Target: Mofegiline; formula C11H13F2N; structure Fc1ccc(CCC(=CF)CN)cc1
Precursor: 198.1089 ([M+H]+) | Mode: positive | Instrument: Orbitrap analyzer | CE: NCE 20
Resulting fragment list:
135.060 9
146.053 13 C10H7F+
161.076 100 C11H10F+
181.082 20 C11H11F2+
